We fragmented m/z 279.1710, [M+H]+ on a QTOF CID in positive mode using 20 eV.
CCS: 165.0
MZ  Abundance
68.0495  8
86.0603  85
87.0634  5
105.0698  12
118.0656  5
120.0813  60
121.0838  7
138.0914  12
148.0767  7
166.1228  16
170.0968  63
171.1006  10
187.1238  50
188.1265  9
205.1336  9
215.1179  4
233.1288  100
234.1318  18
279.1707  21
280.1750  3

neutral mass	278.1630
candidate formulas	C8H22N8OS (0.0 ppm), C15H22N2O3 (+2.4 ppm), C13H27O4P (-3.5 ppm), C12H26N2O3S (-9.7 ppm); 13 CHNOPSFCl formulas within 10 ppm
formula	C15H22N2O3
precursor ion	C15H23N2O3+
fragments	233.1288 C13H17N2O2+, 187.1238 C12H15N2+, 170.0968 C12H12N+, 120.0813 C8H10N+, 86.0603 C4H8NO+
neutral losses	C2H6O (ethanol) to 233.1288
smiles	CCOCc1ccccc1CNC(=O)C1CC(O)CN1
